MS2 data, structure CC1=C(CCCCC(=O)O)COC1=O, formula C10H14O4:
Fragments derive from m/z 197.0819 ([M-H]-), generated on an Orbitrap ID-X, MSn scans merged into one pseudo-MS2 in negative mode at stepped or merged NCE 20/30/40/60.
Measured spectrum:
(55.0186,5.4) [C3H3O-] (81.0345,2.9) [C5H5O-] (83.0501,5.3) [C5H7O-] (95.0502,3.5) [C6H7O-] (107.0501,5.7) [C7H7O-] (108.0216,6.8) [C6H4O2-]
(111.0449,2.9) [C6H7O2-] (125.0970,11.9) [C8H13O-] (135.0815,23.1) [C9H11O-] (136.0165,2.4) (137.0244,7.7) (151.0763,2.6) [C9H11O2-]
(153.0920,72.4) [C9H13O2-] (165.0192,16.5) (179.0711,91.8) [C10H11O3-] (197.0812,100.0) [C10H13O4-]
